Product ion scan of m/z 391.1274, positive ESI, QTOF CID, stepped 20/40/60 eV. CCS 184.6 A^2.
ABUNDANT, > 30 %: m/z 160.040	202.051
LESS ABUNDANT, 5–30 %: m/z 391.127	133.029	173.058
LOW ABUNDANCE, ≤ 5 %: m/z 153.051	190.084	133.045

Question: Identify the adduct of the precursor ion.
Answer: [M+H]+
Question: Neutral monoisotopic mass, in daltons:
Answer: 390.1191
Question: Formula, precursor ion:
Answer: C20H18F3N2O3+
Question: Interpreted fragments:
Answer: 202.051 C11H8NO3+; 190.084 C9H11F3N+; 173.058 C9H8F3+; 160.040 C9H6NO2+; 153.051 C9H7F2+; 133.029 C8H5O2+
Question: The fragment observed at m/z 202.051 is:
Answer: C11H8NO3+
Question: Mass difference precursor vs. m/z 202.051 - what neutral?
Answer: C9H10F3N
Question: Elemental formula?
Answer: C20H17F3N2O3
Question: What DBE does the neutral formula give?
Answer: 12
Question: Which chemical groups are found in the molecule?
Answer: amide; imide; benzene ring; trifluoromethyl
Question: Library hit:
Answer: 3-(1,3-dioxo-2,3-dihydro-1H-isoindol-2-yl)-N-{2-[4-(trifluoromethyl)phenyl]ethyl}propanamide
Question: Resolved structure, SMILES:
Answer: O=C(CCN1C(=O)c2ccccc2C1=O)NCCc1ccc(C(F)(F)F)cc1
